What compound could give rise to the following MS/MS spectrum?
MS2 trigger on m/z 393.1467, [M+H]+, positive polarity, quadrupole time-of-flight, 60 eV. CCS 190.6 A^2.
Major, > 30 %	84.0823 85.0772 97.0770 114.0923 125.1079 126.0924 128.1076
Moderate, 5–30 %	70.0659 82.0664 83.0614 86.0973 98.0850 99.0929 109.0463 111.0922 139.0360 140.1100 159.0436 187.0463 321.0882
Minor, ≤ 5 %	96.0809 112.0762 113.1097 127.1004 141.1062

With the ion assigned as [M+H]+, the free molecule has mass 393.1467 - 1.0073 = 392.1394.
Formula: C17H23F3N2O3S, +3.3 ppm, RDBE 6 (one of 143 candidates at 10 ppm).
Going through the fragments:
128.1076 C7H14NO+, loss of C10H10F3NO2S
126.0924 C7H12NO+, loss of C10H12F3NO2S
125.1079 C7H13N2+, loss of C10H11F3O3S
114.0923 C6H12NO+, loss of C11H12F3NO2S
111.0922 C6H11N2+, loss of C11H13F3O3S
97.0770 C5H9N2+, loss of C12H15F3O3S
85.0772 C4H9N2+, loss of C13H15F3O3S
84.0823 C5H10N+, loss of C12H14F3NO3S
83.0614 C4H7N2+, loss of C13H17F3O3S
Rough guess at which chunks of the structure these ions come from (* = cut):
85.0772 *N1CCN(*)CC1
83.0614 *N1CCN(*)CC1
So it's O=S(=O)(c1ccc(CC(F)(F)F)cc1)N1CCN(C2CCOCC2)CC1, which fits C17H23F3N2O3S.
